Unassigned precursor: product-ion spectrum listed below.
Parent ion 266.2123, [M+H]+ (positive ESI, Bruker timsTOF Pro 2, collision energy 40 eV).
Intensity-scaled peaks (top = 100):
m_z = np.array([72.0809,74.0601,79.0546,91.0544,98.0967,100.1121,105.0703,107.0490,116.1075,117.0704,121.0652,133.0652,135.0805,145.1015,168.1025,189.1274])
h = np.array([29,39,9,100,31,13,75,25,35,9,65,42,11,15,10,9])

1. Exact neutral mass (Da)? 265.2042
2. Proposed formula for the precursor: C16H28NO2+
3. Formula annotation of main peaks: 121.0652 C8H9O+, 105.0703 C8H9+, 91.0544 C7H7+
4. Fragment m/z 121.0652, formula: C8H9O+
5. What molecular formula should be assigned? C16H27NO2
6. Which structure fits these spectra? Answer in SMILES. CC(C)NCC(O)COc1ccccc1C(C)(C)C
